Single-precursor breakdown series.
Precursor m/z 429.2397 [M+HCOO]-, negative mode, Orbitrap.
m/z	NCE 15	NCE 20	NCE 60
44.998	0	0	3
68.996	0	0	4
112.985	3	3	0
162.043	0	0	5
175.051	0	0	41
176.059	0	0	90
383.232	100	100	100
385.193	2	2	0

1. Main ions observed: 176.059 C9H8N2O2-, 175.051 C9H7N2O2-
2. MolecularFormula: C23H32N2O3
3. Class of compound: Isoindoles
4. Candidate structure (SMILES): CC1CCC2C(C)(C)C(O)CCC2(C)C12Cc1c(O)cc3c(c1O2)C(N)=NC3
